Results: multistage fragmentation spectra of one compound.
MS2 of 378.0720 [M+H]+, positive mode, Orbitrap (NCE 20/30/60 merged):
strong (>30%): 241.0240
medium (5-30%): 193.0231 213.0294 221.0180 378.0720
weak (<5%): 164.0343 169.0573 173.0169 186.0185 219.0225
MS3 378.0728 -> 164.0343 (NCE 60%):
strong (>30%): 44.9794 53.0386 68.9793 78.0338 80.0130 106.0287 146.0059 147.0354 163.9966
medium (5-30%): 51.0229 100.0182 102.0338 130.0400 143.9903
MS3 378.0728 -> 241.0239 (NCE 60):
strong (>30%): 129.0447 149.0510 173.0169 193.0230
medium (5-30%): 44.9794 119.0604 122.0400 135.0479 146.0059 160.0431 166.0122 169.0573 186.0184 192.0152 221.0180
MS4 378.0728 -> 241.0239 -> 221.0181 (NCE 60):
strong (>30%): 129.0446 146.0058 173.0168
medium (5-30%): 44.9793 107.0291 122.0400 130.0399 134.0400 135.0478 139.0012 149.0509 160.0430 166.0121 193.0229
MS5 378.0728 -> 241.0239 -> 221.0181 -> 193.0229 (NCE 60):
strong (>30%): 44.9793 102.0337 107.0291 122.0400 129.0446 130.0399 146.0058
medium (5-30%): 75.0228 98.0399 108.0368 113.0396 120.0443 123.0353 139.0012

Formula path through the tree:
C17H14F2N3O3S+ -(C9H8F2N2S)-> C8H6NO3+
C17H14F2N3O3S+ -(C7H7NO2)-> C10H7F2N2OS+ -(FH)-> C10H6FN2OS+ -(CO)-> C9H6FN2S+
FORMULA	C17H13F2N3O3S
SMILES	Cc1cc(C(F)F)nc2sc(C(=O)Nc3ccc4c(c3)OCO4)c(N)c12
